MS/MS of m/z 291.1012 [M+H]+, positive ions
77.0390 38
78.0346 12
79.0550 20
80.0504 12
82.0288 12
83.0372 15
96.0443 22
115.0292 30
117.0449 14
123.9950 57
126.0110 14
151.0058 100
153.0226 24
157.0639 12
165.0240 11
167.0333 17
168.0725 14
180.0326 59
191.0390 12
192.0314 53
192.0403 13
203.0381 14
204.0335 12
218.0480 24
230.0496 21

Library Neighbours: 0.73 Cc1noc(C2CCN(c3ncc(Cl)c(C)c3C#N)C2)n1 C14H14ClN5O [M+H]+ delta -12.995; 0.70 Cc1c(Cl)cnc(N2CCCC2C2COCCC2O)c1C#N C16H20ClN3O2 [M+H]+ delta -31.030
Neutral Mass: 290.0934
Formula: C14H15ClN4O
Groups: lactam; nitrile; pyridine; piperidine; aryl chloride
Smiles: Cc1c(Cl)cnc(N2CCCC3C(=O)NCC32)c1C#N
Instrument: Bruker timsTOF Pro 2
Collision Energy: 60 eV
Ccs: 163.7
